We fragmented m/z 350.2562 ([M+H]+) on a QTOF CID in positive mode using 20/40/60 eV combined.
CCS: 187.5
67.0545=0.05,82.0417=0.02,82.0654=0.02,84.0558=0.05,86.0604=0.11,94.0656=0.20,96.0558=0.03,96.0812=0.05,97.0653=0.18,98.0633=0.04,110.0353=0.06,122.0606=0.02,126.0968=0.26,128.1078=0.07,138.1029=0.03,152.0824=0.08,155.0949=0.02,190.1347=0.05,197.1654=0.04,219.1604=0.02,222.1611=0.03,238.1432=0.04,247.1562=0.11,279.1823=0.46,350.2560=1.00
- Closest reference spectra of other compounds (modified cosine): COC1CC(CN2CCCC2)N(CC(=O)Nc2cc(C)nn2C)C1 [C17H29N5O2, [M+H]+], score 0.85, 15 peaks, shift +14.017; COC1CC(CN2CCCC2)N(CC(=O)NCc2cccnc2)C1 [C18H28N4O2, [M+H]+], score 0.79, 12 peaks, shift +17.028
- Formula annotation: C18H31N5O2
- Functional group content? methoxy, tertiary amine, pyrrolidine, pyrazole
- Best-matching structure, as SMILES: CCCn1[nH]ccc1=NC(=O)CN1CC(OC)CC1CN1CCCC1
